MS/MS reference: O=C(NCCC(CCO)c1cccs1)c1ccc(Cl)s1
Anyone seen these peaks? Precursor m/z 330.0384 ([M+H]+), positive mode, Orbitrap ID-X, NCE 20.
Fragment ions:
Intense, >30%:
151.057 [C9H11S+], 144.951 [C5H2ClOS+]
Moderate, 5-30%:
330.038 [C14H17ClNO2S2+], 312.028 [C14H15ClNOS2+], 228.025 [C10H11ClNOS+], 173.978 [C6H5ClNOS+], 168.084 [C9H14NS+], 123.026 [C7H7S+]
Faint, <5%:
161.977 [C5H5ClNOS+], 84.081 [C5H10N+]
